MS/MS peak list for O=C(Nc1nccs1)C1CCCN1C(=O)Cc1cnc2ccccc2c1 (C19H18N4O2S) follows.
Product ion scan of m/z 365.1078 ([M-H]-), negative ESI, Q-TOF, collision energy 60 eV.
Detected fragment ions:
97.993 <7> [C3H2N2S-] 99.001 <13> [C3H3N2S-] 108.045 <2> [C6H6NO-] 110.035 <3> 138.067 <100> 140.005 <4> [C5H4N2OS-] 142.033 <2> 162.067 <10> 168.045 <10> [C11H6NO-] 196.055 <22> [C8H10N3OS-]
Ion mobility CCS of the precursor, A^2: 198.6
